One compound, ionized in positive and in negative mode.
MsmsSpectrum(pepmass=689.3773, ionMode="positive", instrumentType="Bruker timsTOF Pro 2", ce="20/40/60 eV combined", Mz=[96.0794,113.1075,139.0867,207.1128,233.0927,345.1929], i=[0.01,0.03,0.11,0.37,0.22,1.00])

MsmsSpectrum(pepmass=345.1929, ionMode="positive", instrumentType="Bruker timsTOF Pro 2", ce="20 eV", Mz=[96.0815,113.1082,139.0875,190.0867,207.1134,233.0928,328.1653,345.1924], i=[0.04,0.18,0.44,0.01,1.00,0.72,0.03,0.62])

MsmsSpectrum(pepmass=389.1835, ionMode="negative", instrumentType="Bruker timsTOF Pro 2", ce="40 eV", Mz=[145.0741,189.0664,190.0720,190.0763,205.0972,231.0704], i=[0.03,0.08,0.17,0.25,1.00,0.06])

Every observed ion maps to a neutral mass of 344.1850 from 689.3773 as [2M+H]+; 344.1856 from 345.1929 as [M+H]+; 344.1853 from 389.1835 as [M+HCOO]-.
Which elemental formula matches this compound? C18H24N4O3
Main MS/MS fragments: from the [2M+H]+ precursor, 345.1929 C18H25N4O3+; 233.0927 C12H13N2O3+; 207.1128 C11H15N2O2+; 139.0867 C7H11N2O+
Q: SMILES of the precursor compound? COC(=O)c1ccc(CNC(=O)NCC23CC(CN2)C3)nc1C1CC1
